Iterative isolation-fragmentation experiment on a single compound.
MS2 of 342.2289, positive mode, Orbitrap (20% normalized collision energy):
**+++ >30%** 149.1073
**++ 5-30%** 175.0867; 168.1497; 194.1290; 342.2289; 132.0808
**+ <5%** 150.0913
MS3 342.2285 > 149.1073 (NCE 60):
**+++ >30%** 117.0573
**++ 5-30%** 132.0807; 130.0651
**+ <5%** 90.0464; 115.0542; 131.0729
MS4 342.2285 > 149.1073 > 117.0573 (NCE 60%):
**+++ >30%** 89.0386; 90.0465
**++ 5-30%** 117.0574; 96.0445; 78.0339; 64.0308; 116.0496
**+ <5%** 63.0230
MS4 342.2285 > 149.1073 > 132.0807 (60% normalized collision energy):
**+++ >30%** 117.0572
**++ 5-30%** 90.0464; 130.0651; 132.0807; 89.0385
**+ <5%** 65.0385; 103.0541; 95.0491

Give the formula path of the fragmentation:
C19H28N5O+ -(C10H15N3O)-> C9H13N2+ -(CH6N)-> C8H7N+
C19H28N5O+ -(C10H15N3O)-> C9H13N2+ -(H3N)-> C9H10N+
ADDUCT	[M+H]+
FORMULA	C19H27N5O
SMILES	CCc1c(NC(=O)NC2CCCc3cccnc32)cnn1CC(C)C
NAME	3-[5-ethyl-1-(2-methylpropyl)-1H-pyrazol-4-yl]-1-[(8S)-5,6,7,8-tetrahydroquinolin-8-yl]urea
